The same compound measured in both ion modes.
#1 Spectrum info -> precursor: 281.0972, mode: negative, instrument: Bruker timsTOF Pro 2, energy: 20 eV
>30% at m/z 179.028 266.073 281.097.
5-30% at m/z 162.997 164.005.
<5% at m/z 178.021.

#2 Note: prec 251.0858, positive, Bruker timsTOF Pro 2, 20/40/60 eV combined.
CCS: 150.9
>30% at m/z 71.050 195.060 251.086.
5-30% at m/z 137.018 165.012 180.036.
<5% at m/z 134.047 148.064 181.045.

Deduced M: 282.1045 from 281.0972 as [M-H]-, 282.1047 from 251.0858 as [M+H-CH3OH]+.
FORMULA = C13H18N2O3S
FRAGMENTS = from the [M+H-CH3OH]+ precursor, 195.060 C9H11N2OS+, 180.036 C8H8N2OS+, 165.012 C7H5N2OS+, 137.018 C6H5N2S+, 71.050 C4H7O+
SMILES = COc1ccc2nc(SCCC(OC)OC)[nH]c2c1
